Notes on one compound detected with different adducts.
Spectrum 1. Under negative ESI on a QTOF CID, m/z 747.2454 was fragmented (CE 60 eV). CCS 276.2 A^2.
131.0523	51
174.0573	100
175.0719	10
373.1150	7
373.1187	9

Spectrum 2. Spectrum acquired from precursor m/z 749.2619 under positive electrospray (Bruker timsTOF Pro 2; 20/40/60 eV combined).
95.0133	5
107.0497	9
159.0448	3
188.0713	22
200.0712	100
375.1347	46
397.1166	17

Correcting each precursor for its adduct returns 374.1263 from 747.2454 as [2M-H]-, 374.1273 from 749.2619 as [2M+H]+.
State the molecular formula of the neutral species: C22H18N2O4. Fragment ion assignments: from the [2M-H]- precursor, 373.1187 C22H17N2O4-, 174.0573 C10H8NO2-. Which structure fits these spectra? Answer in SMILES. c1(NC(=O)c2ccco2)ccc(CNC(=O)C2=Cc3ccccc3OC2)cc1.
